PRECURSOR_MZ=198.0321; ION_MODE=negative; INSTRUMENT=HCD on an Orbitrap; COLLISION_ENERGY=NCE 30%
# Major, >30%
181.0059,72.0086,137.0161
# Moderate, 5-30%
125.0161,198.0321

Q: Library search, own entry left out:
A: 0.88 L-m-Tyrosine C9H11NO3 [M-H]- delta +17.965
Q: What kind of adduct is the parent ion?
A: [M-H]-
Q: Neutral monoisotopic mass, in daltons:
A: 199.0400
Q: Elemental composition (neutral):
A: C9H10ClNO2
Q: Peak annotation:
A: 181.0059 C9H6ClO2-, 137.0161 C8H6Cl-, 72.0086 C2H2NO2-
Q: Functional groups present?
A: carboxylic acid; primary amine; benzene ring; aryl chloride
Q: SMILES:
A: NC(Cc1ccc(Cl)cc1)C(=O)O
Q: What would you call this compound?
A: Fenclonine
